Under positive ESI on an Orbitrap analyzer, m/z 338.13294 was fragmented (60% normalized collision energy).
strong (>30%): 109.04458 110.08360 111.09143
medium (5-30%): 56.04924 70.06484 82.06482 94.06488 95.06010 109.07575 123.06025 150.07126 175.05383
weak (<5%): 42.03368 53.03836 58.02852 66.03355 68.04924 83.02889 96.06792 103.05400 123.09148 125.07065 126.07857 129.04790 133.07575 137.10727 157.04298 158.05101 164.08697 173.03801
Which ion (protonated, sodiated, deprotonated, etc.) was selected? [M+H]+
Annotated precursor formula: C16H21FN3O2S+
Ion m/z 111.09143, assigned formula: C6H11N2+
The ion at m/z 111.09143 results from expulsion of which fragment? C10H10FNO2S
Write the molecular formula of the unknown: C16H20FN3O2S
Functional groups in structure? sulfonamide; benzene ring; pyrazole; aryl fluoride
Molecular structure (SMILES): Cc1nn(C)c(C)c1S(=O)(=O)N(Cc1ccccc1F)C1CC1
